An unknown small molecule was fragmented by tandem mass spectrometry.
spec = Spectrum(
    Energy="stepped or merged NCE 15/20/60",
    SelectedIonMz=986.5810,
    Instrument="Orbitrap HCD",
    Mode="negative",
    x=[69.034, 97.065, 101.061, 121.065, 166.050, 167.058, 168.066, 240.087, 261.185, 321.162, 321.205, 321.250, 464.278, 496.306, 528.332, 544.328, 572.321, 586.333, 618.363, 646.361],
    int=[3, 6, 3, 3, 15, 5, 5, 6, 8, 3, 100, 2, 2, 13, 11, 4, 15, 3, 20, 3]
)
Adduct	[M+HCOO]-
Formula	C53H83NO13
Smiles	CCOC(=O)C1CCCCN1C(=O)C(=O)C1(O)OC(CC(OC)C(C)=CC=CC=CC(C)CC(C)C(=O)C(OC)C(O)C(C)=CC(C)C(=O)C=CC(C)CC2CCC(O)C(OC)C2)CCC1C
Name	Seco Rapamycin ethyl ester
